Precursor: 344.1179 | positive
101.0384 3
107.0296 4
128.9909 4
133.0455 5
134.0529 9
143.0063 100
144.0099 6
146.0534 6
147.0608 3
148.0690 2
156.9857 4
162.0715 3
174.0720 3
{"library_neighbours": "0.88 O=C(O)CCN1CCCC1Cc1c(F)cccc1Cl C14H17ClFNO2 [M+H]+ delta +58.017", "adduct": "[M+H]+", "candidate_formulas": "C15H19ClFN3O3 (+2.1 ppm), C10H19F2N5O4S (-5.7 ppm), C23H18ClN (-6.3 ppm), C12H19F2NO8 (+8.0 ppm), C10H17ClF3N7O (-8.4 ppm); 70 CHNOPSFCl formulas within 10 ppm", "formula": "C15H19ClFN3O3", "smiles": "CCNC(=O)NC(=O)CNC1CCOC1c1ccc(Cl)c(F)c1", "instrument": "Bruker timsTOF Pro 2", "collision_energy": "60 eV", "ccs": "182.9"}
